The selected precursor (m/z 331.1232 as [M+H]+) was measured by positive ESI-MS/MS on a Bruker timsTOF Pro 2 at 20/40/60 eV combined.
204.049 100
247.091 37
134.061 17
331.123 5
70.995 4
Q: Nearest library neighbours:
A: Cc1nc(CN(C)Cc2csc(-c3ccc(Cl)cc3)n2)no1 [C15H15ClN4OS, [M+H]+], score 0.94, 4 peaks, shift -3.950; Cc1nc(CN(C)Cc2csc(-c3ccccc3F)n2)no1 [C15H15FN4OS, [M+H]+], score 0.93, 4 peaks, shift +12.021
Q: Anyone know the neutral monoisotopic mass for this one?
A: 330.1150
Q: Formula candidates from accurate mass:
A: C24H14N2 (+0.7 ppm), C14H23N2O3PS (-2.4 ppm), C16H18N4O2S (+2.7 ppm), C12H20F2O8 (+10.0 ppm); 69 CHNOPSFCl formulas within 10 ppm
Q: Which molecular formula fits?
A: C16H18N4O2S
Q: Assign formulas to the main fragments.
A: 247.091 C13H15N2OS+; 204.049 C11H10NOS+
Q: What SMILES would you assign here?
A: COc1cccc(-c2nc(CN(C)Cc3noc(C)n3)cs2)c1
